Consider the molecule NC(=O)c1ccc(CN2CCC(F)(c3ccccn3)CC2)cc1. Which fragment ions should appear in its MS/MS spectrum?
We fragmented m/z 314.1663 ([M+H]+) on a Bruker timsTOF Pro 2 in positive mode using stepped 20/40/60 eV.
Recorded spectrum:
314.1668[100%] C18H21FN3O+
132.0819[67%]
106.0660[48%]
117.0583[25%]
134.0611[19%] C8H8NO+
159.0929[5%]
294.1606[4%] C18H20N3O+
77.0394[3%]
